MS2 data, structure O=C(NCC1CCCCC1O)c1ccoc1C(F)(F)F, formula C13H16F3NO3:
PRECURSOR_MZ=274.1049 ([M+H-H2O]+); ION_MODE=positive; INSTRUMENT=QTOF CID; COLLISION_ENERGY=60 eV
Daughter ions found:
strong (>30%): 120.0083 [C6H2NO2+] 135.0056 [C5H2F3O+] 163.0003 [C6H2F3O2+]
medium (5-30%): 67.0541 [C5H7+] 77.0381 93.0704 [C7H9+] 95.0863 [C7H11+] 107.0106 [C4H2F3+] 113.0024
weak (<5%): 79.0543 [C6H7+] 91.0542 [C7H7+] 92.0128 [C5H2NO+]
Collision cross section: 153.0
